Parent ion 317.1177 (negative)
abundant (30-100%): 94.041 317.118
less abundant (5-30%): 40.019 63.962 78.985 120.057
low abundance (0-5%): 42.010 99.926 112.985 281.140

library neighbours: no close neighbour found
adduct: [M-H]-
neutral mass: 318.1247
formula: C16H19ClN4O
precursor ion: C16H18ClN4O-
fragments: 120.057 C6H6N3-; 94.041 C4H4N3-; 40.019 C2H2N-
smiles: CC(c1ccc(Cl)cc1)N(C)C(=O)C1CCc2n[nH]nc2C1
instrument: Orbitrap ID-X, MSn scans merged into one pseudo-MS2
collision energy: merged NCE 20/40/45/60
